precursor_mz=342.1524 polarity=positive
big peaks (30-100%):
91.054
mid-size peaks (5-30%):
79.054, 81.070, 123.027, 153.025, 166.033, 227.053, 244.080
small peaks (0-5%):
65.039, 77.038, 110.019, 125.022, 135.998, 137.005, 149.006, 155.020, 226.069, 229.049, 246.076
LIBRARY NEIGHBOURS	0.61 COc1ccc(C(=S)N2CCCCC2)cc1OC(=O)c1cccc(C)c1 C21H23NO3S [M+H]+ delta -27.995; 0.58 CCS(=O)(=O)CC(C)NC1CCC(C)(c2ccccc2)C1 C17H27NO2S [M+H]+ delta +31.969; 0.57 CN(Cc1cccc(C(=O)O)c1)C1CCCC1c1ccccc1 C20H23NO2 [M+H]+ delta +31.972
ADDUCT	[M+H]+
FORMULA	C20H23NO2S
PRECURSOR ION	C20H24NO2S+
DIAGNOSTIC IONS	91.054 = benzyl/tropylium
SMILES	O=C(NC1CCC(O)CC1)c1ccc(SCc2ccccc2)cc1
INSTRUMENT	Bruker timsTOF Pro 2
COLLISION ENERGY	40 eV
CCS	193.5
